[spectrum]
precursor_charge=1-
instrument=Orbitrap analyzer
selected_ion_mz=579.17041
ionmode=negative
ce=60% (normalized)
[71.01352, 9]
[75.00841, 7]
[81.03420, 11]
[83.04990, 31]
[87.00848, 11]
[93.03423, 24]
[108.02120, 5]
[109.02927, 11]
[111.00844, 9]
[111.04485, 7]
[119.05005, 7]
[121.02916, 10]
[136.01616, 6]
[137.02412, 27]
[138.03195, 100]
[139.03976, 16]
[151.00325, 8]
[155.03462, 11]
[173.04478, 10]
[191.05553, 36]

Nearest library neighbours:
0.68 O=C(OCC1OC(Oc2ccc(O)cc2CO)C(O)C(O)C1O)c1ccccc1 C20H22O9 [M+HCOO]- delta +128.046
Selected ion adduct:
[M-H]-
Candidate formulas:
C22H41ClO11S2 (-0.3 ppm), C14H34Cl2F3N10O5P (-0.6 ppm), C40H24N2O3 (-1.7 ppm), C27H32O14 (-2.6 ppm), C19H32F3N4O11P (+3.4 ppm); 378 CHNOPSFCl formulas within 5 ppm
Suggest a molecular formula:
C27H32O14
Give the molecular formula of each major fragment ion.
191.05553 C7H11O6-; 139.03976 C7H7O3-; 138.03195 C7H6O3-; 137.02412 C7H5O3-; 109.02927 C6H5O2-; 93.03423 C6H5O-; 87.00848 C3H3O3-; 83.04990 C5H7O-
Chemical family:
Carbohydrates and carbohydrate conjugates
Propose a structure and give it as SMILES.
O=C(OCC1OC(Oc2ccc(O)cc2COC(=O)C2(O)C(O)CCC(O)C2O)C(O)C(O)C1O)c1ccccc1
